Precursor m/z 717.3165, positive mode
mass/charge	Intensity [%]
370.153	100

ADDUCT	[2M+Na]+
NEUTRAL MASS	347.1634
FORMULA	C21H21N3O2
FRAGMENTS	370.153 C21H21N3NaO2+
INSTRUMENT	Bruker timsTOF Pro 2
COLLISION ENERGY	20/40/60 eV combined
CCS	264.8
